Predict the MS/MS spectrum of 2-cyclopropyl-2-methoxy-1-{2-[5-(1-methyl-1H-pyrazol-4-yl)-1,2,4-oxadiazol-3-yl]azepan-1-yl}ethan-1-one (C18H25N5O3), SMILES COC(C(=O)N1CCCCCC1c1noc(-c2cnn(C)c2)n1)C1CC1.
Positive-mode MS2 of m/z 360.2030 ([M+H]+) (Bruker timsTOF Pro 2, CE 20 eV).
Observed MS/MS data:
**HIGH (over 30%)** 109.040 [C5H5N2O+] / 328.177 [C17H22N5O2+]
**MID (5 to 30%)** 203.119 / 274.131 [C13H16N5O2+]
**LOW (up to 5%)** 85.065 [C5H9O+] / 98.097 [C6H12N+] / 135.093 [C8H11N2+] / 151.088 [C8H11N2O+] / 231.088 [C11H11N4O2+] / 248.151 [C12H18N5O+] / 300.183 [C16H22N5O+] / 360.203 [C18H26N5O3+]
